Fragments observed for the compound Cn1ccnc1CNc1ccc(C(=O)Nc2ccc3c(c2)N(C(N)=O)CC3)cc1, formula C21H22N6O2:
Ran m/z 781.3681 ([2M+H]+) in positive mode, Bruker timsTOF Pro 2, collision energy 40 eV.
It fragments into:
391.189/100 C21H23N6O2+
348.183/76 C20H22N5O+
272.151/7
120.045/10 C7H6NO+
95.061/6 C5H7N2+
Collision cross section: 276.5
